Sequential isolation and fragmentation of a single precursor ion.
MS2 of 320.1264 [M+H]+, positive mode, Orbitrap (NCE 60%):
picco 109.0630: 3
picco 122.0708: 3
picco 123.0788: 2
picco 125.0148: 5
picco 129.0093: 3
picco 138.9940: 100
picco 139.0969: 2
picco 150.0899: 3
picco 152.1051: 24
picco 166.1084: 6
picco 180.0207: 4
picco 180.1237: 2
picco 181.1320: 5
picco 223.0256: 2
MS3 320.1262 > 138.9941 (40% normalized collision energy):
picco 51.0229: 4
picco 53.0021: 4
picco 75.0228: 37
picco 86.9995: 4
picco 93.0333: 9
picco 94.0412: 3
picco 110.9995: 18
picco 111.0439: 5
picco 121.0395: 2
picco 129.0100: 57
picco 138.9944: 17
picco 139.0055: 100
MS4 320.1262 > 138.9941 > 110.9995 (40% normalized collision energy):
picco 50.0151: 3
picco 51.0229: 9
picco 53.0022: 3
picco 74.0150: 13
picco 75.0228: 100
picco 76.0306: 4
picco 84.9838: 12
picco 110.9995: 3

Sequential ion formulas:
C15H19ClN5O+ -(C8H15N5)-> C7H4ClO+ -(CO)-> C6H4Cl+
Question: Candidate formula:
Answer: C15H18ClN5O
Question: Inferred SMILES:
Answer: CN(C)c1ncc(NC(=O)c2ccccc2Cl)c(N(C)C)n1
